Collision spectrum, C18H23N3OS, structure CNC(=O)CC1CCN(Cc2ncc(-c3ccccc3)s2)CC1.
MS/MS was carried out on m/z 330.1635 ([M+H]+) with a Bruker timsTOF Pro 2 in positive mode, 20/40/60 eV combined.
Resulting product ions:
BIG PEAKS, 30-100%:
169.134,330.164,174.038,126.092
MID-SIZE PEAKS, 5-30%:
147.027,134.020,140.108,299.122,110.098
SMALL PEAKS, 0-5%:
103.055,96.082,138.092,130.066,128.050
Collision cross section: 184.3
